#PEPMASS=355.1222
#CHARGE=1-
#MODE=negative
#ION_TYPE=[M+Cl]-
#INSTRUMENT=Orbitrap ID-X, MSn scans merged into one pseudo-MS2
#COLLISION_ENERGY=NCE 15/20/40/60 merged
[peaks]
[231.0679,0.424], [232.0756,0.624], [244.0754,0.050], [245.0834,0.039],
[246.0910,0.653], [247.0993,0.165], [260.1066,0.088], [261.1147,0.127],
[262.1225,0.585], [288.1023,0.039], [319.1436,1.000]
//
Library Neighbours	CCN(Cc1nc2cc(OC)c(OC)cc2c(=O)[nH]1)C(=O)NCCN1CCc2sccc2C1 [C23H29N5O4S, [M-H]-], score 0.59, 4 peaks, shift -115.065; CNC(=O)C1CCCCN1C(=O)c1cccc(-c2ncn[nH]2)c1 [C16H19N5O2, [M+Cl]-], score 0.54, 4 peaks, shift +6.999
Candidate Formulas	C11H22FN6O2P (+0.7 ppm), C20H20N2O2 (+1.0 ppm), C9H23ClF2N6O2 (-3.5 ppm), C18H25O3P (-4.2 ppm), C10H21FN8OS (-4.7 ppm); 19 CHNOPSFCl formulas within 5 ppm
Formula	C20H20N2O2
Fragments	288.1023 C19H14NO2-; 262.1225 C18H16NO-
Groups	lactam; methoxy; benzene ring; indole
Smiles	COc1cccc(-c2[nH]c3ccccc3c2C2CCC(=O)N2C)c1
